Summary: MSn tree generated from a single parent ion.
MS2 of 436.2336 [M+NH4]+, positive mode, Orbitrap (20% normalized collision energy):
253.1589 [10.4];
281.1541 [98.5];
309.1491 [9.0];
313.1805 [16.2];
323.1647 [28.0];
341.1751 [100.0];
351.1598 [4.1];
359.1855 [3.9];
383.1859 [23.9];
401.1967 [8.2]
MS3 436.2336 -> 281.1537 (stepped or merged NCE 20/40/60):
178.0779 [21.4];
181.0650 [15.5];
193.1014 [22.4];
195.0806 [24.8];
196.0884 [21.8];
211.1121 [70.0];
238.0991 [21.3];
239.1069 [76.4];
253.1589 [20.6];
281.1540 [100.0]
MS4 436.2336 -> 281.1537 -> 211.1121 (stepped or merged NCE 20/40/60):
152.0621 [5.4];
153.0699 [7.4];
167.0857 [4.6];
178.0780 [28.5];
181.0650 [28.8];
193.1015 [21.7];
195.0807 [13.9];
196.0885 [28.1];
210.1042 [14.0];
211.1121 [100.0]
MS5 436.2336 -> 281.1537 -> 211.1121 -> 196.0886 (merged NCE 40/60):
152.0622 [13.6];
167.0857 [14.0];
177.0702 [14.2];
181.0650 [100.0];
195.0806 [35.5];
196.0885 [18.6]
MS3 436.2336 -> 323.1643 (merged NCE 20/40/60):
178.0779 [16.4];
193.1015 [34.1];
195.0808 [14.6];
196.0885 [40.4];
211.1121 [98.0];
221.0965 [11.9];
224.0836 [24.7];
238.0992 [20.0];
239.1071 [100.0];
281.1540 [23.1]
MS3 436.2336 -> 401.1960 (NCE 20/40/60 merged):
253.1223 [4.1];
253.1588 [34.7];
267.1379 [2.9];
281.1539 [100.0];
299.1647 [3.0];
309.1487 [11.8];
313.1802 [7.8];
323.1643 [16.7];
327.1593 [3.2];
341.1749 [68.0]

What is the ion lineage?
C23H34NO7+ -(C4H13NO5)-> C19H21O2+ -(C4H6O)-> C15H15O+ -(CH3)-> C14H12O+
C23H34NO7+ -(C2H11NO4)-> C21H23O3+
C23H34NO7+ -(H5NO)-> C23H29O6+
1. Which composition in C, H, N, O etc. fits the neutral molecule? C23H30O7
2. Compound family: Lipids and lipid-like molecules > Prenol lipids > Diterpenoids
3. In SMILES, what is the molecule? COC(=O)C1(C)CCC(=O)C2(C)c3c(O)cc(C(C)C)cc3C(O)C(OC(C)=O)C12
